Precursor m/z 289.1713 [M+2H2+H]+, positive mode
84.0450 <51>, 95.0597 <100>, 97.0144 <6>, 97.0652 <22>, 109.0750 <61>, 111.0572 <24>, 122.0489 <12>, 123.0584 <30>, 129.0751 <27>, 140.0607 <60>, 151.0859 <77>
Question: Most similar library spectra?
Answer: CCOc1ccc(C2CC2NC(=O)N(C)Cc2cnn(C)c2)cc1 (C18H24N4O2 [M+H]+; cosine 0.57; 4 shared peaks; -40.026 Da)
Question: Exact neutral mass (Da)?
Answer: 284.1336
Question: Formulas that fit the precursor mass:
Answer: C14H18F2N2O2 (-3.2 ppm), C15H22FO2P (-5.0 ppm), C9H16N8O3 (-6.4 ppm), C12H26ClO3P (+6.7 ppm); 26 CHNOPSFCl formulas within 10 ppm
Question: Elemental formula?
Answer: C14H18F2N2O2
Question: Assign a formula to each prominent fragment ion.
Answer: 151.0859 C8H11N2O+; 109.0750 C6H9N2+; 97.0652 C6H9O+; 97.0144 C4H3NO2+; 95.0597 C5H7N2+; 84.0450 C4H6NO+
Question: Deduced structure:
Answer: c1(N2CCN(CCC(=O)OC)CC2)cccc(F)c1F
Question: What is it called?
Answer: methyl 3-[4-(2,3-difluorophenyl)piperazin-1-yl]propanoate
Question: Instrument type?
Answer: Bruker timsTOF Pro 2
Question: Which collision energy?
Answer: 60 eV
